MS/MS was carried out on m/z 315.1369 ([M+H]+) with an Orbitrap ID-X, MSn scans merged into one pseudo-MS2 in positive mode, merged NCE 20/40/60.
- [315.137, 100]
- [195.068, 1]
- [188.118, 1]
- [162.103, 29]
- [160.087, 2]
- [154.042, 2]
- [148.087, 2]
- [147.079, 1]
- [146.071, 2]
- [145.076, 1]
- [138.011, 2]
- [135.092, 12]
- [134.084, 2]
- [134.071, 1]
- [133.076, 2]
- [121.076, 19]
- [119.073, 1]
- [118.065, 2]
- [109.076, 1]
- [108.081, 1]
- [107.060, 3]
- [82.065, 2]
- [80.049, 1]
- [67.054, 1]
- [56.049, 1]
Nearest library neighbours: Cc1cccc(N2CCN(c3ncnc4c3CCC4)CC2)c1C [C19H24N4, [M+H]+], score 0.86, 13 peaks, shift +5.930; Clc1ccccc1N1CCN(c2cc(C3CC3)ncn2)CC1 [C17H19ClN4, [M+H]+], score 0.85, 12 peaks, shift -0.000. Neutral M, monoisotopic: 314.1298. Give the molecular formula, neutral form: C17H19ClN4. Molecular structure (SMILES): C1Cc2ncnc(N3CCN(c4cccc(Cl)c4)CC3)c2C1. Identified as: 1-(3-chlorophenyl)-4-{5H,6H,7H-cyclopenta[d]pyrimidin-4-yl}piperazine.
